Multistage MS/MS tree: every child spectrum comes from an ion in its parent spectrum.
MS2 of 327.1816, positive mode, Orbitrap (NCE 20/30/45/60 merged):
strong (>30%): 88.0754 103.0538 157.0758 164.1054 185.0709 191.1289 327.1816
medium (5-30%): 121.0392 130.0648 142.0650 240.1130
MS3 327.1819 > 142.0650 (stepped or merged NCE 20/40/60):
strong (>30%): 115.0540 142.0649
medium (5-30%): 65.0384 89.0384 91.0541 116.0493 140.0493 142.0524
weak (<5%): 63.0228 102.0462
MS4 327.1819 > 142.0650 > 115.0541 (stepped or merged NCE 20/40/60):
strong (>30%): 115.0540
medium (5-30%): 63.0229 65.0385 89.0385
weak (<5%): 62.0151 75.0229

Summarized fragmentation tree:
C18H23N4O2+ -(C8H15N3O2)-> C10H8N+ -(CHN)-> C9H7+
Adduct: [M+H]+
Formula: C18H22N4O2
Smiles: CCc1nc(C#N)c(NCC(c2ccccc2)N2CCOCC2)o1
Name: 2-ethyl-5-{[2-(morpholin-4-yl)-2-phenylethyl]amino}-1,3-oxazole-4-carbonitrile
